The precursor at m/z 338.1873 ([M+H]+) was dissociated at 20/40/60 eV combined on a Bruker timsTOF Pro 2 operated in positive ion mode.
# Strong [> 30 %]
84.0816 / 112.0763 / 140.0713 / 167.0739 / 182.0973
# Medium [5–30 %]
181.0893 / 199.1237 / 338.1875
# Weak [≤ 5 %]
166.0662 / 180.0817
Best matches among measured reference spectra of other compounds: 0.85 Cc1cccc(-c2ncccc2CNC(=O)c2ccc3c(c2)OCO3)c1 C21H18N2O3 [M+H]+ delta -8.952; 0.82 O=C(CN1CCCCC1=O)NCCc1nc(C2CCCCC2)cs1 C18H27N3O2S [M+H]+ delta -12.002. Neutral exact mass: 337.1790. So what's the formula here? C20H23N3O2. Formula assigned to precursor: C20H24N3O2+. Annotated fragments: 182.0973 C13H12N+; 167.0739 C12H9N+; 140.0713 C7H10NO2+; 112.0763 C6H10NO+; 84.0816 C5H10N+. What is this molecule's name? N-[(3-methylphenyl)(pyridin-2-yl)methyl]-2-(2-oxopiperidin-1-yl)acetamide. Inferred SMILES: Cc1cccc(C(NC(=O)CN2CCCCC2=O)c2ccccn2)c1.
